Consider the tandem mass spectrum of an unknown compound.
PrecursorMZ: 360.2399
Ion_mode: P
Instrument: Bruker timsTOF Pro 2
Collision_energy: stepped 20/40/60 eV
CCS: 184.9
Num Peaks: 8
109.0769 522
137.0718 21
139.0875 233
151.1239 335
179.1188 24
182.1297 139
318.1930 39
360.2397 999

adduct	[M+H]+
formula	C19H29N5O2
groups	amide, piperidine, pyrazole
smiles	Cc1nnc(C2CCCN(C(=O)Cc3c(C)nn(C(C)C)c3C)C2C)o1
